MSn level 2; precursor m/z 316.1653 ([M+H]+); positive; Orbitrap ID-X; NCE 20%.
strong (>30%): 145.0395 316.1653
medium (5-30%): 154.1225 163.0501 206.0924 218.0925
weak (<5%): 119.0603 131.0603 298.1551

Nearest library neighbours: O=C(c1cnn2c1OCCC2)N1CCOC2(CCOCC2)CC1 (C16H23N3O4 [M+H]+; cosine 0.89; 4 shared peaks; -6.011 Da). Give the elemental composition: C17H21N3O3. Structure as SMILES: O=C(c1ccc2cccnn12)N1CCOC2(CCOCC2)CC1.
